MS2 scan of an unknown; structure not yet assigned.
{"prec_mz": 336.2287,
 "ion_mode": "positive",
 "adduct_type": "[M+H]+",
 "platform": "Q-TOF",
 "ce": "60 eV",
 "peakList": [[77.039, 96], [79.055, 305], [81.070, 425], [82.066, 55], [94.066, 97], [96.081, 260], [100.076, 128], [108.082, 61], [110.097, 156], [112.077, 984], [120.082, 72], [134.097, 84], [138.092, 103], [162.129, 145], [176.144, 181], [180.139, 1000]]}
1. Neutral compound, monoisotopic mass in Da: 335.2209
2. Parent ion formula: C18H30N3O3+
3. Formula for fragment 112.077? C6H10NO+
4. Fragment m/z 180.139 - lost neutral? C7H12N2O2
5. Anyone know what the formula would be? C18H29N3O3
6. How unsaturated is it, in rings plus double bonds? 6
7. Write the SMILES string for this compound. COC1(CN2CCCC(O)(Cc3nc(C4CC4)no3)C2)CCCC1
